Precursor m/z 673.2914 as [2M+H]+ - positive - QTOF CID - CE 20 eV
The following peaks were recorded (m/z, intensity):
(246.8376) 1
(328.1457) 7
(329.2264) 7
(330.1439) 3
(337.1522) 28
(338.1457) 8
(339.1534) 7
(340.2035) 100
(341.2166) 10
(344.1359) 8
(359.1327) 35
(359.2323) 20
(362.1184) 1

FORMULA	C15H20N4O5
